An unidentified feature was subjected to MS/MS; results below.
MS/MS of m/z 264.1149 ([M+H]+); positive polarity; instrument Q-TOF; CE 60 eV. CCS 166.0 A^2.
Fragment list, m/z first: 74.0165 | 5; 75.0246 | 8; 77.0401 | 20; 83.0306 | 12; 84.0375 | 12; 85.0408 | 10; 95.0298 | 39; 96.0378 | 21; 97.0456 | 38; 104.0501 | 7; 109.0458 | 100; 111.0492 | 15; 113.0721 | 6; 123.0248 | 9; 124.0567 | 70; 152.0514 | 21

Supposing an [M+H]+ ion, M works out to 264.1149 - 1.0073 = 263.1076 Da.
How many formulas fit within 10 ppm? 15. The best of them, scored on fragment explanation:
C5H16ClF2N7O +1.3 ppm, 83%
C10H15F2N3O3 -2.0 ppm, 91%
C13H14FN3O2 +2.4 ppm, 95%
C11H19FNO3P -3.9 ppm, 87%
C8H15ClFN7 +5.6 ppm, 87%
Looks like C13H14FN3O2 is the answer: fragments fit, +2.4 ppm, RDBE 8.
How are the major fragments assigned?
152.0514 C8H7FNO+, loss of C5H8N2O
124.0567 C7H7FN+, loss of C6H8N2O2
111.0492 C6H6FN+, loss of C7H9N2O2
109.0458 C7H6F+, loss of C6H9N3O2; fluorobenzyl
97.0456 C6H6F+, loss of C7H9N3O2
96.0378 C6H5F+, loss of C7H10N3O2
95.0298 C6H4F+, loss of C7H11N3O2
Portions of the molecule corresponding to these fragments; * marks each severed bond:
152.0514 *CC(=O)Nc1cccc(F)c1
111.0492 *Nc1cccc(F)c1
97.0456 *c1cccc(F)c1
96.0378 *c1cccc(F)c1
On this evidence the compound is 2-[(1-ethyl-1H-pyrazol-4-yl)oxy]-N-(3-fluorophenyl)acetamide (C13H14FN3O2), SMILES CCn1cc(OCC(=O)Nc2cccc(F)c2)cn1.
